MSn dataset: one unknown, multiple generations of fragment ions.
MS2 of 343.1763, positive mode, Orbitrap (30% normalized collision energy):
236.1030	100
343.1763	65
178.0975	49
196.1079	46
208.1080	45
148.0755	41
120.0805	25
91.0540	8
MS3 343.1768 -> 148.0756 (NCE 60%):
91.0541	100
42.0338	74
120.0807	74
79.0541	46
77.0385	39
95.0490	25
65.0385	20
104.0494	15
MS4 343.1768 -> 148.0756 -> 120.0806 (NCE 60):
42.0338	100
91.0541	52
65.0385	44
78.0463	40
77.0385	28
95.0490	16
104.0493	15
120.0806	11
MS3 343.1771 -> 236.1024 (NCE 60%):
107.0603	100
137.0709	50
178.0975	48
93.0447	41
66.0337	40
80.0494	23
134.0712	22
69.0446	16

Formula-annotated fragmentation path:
C18H23N4O3+ -(C9H13N3O2)-> C9H10NO+ -(CO)-> C8H10N+
C18H23N4O3+ -(C7H9N)-> C11H14N3O3+
Ionization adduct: [M+H]+
Suggest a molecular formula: C18H22N4O3
Compound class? Anilides
Annotated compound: N-METHYL-2-[4-METHYL-2-(MORPHOLIN-4-YL)-6-OXO-1,6-DIHYDROPYRIMIDIN-1-YL]-N-PHENYLACETAMIDE
Elucidated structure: Cc1cc(=O)n(CC(=O)N(C)c2ccccc2)c(N2CCOCC2)n1
